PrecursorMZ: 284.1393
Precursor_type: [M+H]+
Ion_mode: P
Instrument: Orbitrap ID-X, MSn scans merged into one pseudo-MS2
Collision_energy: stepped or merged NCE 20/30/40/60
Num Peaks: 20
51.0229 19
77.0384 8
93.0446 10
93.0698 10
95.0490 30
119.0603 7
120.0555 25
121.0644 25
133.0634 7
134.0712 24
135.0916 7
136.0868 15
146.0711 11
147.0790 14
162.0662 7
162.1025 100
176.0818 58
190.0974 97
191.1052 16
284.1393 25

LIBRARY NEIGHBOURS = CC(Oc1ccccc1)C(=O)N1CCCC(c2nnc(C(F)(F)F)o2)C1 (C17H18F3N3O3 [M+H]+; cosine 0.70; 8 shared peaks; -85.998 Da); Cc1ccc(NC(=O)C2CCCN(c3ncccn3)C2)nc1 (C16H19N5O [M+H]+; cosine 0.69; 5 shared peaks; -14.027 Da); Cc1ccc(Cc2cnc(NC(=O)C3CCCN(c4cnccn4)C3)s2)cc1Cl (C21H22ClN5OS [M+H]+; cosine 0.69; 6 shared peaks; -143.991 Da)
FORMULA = C16H17N3O2
FRAGMENTS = 190.0974 C10H12N3O+; 176.0818 C9H10N3O+; 162.1025 C9H12N3+
SMILES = CC(Oc1ccccc1)C(=O)Nc1nccnc1C1CC1
